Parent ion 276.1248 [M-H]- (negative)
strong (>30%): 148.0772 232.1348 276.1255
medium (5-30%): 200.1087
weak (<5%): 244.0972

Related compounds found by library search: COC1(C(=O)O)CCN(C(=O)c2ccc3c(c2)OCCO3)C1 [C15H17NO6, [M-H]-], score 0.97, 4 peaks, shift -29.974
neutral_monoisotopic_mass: 277.1314
Candidate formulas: C15H19NO4 (+2.4 ppm), C9H20N5O3P (+6.1 ppm), C16H20FNS (+7.3 ppm), C15H20ClN3 (-9.0 ppm); 16 CHNOPSFCl formulas within 10 ppm
Identify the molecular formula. C15H19NO4
Assigned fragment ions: 232.1348 C14H18NO2-; 200.1087 C13H14NO-; 148.0772 C9H10NO-
Which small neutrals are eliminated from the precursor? CO2 (carbon dioxide) to 232.1348
What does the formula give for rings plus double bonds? 7
Which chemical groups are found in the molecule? carboxylic acid, amide, methoxy, benzene ring, pyrrolidine
Identify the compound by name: 1-(2-ethylbenzoyl)-3-methoxypyrrolidine-3-carboxylic acid
Identify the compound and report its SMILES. CCc1ccccc1C(=O)N1CCC(OC)(C(=O)O)C1
Which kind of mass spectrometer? Bruker timsTOF Pro 2
CE: stepped 20/40 eV
CCS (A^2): 168.3
